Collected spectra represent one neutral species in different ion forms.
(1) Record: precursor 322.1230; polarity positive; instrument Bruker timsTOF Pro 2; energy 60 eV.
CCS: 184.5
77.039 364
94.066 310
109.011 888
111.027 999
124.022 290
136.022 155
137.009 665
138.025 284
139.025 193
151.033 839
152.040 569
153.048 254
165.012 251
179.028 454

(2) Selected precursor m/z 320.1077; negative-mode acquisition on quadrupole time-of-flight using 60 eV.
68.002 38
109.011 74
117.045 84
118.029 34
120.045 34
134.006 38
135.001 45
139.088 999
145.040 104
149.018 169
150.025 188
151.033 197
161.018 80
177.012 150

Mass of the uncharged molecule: 321.1157 from 322.1230 as [M+H]+, 321.1150 from 320.1077 as [M-H]-.
{"formula": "C15H19N3O3S", "fragments": "from the [M+H]+ precursor, 179.028 C8H7N2OS+, 152.040 C7H8N2S+, 151.033 C7H7N2S+, 138.025 C6H6N2S+, 94.066 C6H8N+", "smiles": "CCC(C)CC(=O)Nc1nc(-c2cc(C(N)=O)oc2C)cs1"}
